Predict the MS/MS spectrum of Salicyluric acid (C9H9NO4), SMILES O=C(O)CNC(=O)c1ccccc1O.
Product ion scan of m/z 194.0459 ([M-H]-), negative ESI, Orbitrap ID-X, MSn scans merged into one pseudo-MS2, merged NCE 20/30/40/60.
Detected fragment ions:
mass/charge       RelativeIntensity ion
93.035            100               C6H5O-
150.056           83                C8H8NO2-
194.045           11
65.040            10                C5H5-
